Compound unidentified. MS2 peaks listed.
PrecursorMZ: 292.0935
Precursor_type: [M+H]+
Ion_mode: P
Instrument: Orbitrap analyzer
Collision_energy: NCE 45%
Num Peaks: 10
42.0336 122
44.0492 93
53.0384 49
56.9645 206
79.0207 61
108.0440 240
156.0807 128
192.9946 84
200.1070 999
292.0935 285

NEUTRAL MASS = 291.0855
PRECURSOR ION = C13H14N3O5+
FORMULA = C13H13N3O5
GROUPS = amide, nitro, benzene ring, piperidine
SMILES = CC(=O)N1CC2CC(C1)c1cc([N+](=O)[O-])c([N+](=O)[O-])cc12
